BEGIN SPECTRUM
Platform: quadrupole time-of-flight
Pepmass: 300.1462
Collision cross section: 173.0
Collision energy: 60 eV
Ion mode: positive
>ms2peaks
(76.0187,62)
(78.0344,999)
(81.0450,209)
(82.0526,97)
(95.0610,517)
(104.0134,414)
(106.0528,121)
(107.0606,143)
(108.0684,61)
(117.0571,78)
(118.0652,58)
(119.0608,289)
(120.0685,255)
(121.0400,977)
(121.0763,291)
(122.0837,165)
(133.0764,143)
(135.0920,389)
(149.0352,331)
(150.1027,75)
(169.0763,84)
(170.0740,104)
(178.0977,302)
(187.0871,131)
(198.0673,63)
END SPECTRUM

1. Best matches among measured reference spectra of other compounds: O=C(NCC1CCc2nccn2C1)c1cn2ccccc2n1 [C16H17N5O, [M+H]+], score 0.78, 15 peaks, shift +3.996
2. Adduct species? [M+H]+
3. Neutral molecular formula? C15H17N5O2
4. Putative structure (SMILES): NC(=O)c1ccc(C(=O)N2CCCC(c3ncc[nH]3)C2)cn1
